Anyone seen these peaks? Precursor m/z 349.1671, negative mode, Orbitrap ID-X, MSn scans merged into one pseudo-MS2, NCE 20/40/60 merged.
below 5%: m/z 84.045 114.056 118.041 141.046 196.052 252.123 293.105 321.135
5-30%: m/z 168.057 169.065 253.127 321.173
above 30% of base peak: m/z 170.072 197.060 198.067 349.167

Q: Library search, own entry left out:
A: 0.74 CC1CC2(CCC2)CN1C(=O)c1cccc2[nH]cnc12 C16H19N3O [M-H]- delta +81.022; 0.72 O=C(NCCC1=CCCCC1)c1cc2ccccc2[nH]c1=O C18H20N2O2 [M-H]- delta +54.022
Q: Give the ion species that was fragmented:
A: [M-H]-
Q: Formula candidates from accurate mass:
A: C11H24FN8O2P (0.0 ppm), C20H22N4O2 (+0.3 ppm), C17H23FN4O3 (-3.0 ppm), C18H27N2O3P (-4.4 ppm); 25 CHNOPSFCl formulas within 5 ppm
Q: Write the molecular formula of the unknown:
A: C20H22N4O2
Q: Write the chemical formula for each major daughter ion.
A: 321.173 C19H21N4O-, 198.067 C11H8N3O-, 197.060 C11H7N3O-, 170.072 C10H8N3-, 169.065 C10H7N3-, 168.057 C10H6N3-
Q: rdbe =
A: 12
Q: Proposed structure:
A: O=C(CC1CC2CCC(C1)N2)Nc1ccc2nc(-c3ccco3)[nH]c2c1
